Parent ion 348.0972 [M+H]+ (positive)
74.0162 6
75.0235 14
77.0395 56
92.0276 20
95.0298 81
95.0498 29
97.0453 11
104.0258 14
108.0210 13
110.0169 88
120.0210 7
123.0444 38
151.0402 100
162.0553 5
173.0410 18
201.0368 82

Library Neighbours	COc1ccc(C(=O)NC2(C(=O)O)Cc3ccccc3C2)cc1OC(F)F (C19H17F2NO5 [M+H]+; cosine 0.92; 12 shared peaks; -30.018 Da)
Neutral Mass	347.0893
Formula	C14H13F4N3O3
Smiles	COc1ccc(C(=O)Nc2cnn(CC(F)F)c2)cc1OC(F)F
Instrument	Bruker timsTOF Pro 2
Collision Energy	60 eV
Ccs	183.3
